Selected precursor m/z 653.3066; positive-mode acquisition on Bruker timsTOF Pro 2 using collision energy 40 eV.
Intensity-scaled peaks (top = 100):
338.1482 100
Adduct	[2M+Na]+
Neutral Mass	315.1583
Formula	C17H21N3O3
Precursor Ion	C34H42N6NaO6+
Fragments	338.1482 C17H21N3NaO3+
Smiles	c1(C(C)(C)C)noc(CCC(=O)N2CCOc3ccccc32)n1
